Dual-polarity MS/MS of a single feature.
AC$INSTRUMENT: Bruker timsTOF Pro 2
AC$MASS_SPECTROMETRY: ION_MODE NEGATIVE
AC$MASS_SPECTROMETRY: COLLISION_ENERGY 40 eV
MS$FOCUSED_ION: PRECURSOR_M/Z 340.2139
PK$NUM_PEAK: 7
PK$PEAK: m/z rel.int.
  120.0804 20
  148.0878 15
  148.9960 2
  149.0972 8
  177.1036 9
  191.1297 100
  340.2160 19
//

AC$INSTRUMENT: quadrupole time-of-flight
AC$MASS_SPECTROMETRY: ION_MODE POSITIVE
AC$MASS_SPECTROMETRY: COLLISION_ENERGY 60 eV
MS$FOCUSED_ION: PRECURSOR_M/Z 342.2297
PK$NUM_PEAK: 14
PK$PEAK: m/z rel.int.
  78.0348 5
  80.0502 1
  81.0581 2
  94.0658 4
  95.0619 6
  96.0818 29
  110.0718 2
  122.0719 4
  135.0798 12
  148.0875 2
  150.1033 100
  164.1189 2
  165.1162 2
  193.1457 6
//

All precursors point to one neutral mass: 341.2212 from 340.2139 as [M-H]-, 341.2224 from 342.2297 as [M+H]+.
Elemental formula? C19H27N5O
Peak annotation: from the [M+H]+ precursor, 193.1457 C10H17N4+, 150.1033 C8H12N3+, 96.0818 C6H10N+, 95.0619 C5H7N2+, 78.0348 C5H4N+
2D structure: CCc1nc(C2CCN(CC(=O)Nc3ccc(C)cc3C)CC2)n[nH]1
What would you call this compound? N-(2,4-dimethylphenyl)-2-[4-(5-ethyl-1H-1,2,4-triazol-3-yl)piperidin-1-yl]acetamide
